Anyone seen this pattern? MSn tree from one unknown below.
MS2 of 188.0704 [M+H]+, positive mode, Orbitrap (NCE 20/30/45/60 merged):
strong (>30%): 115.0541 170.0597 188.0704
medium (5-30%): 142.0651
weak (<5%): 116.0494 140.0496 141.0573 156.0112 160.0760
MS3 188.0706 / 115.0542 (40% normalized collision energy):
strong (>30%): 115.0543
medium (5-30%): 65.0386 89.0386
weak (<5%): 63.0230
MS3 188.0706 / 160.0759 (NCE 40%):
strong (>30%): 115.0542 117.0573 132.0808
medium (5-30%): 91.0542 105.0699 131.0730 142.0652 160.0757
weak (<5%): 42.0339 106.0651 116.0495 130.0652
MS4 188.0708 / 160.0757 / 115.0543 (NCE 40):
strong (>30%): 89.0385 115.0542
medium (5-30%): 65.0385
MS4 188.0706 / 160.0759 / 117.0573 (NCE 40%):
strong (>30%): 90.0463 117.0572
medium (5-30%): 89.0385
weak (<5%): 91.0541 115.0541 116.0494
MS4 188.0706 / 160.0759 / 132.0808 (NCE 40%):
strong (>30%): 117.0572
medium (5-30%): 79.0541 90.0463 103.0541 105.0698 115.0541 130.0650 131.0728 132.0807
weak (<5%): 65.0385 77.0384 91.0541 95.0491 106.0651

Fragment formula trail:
C11H10NO2+, minus CO gives C10H10NO+, minus CH3NO gives C9H7+
C11H10NO2+, minus CO gives C10H10NO+, minus C2H3O gives C8H7N+
C11H10NO2+, minus CO gives C10H10NO+, minus CO gives C9H10N+
FORMULA	C11H9NO2
SMILES	Cc1ccc2cccc(C(=O)O)c2n1
